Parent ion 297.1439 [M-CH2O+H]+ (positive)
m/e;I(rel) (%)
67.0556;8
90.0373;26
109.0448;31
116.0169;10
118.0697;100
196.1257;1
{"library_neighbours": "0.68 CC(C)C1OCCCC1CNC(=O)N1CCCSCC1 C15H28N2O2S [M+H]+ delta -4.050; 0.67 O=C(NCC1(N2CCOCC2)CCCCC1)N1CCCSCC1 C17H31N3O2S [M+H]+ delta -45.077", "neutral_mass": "326.1464", "candidate_formulas": "C16H23FN2O2S (+2.3 ppm), C14H25F2O4P (+4.1 ppm), C11H18N8O4 (+6.4 ppm), C14H27ClO6 (-7.4 ppm); 43 CHNOPSFCl formulas within 10 ppm", "formula": "C16H23FN2O2S", "precursor_ion": "C15H22FN2OS+", "smiles": "COC(c1ccccc1F)C(C)NC(=O)N1CCCSCC1", "instrument": "Bruker timsTOF Pro 2", "collision_energy": "40 eV", "ccs": "163.1"}
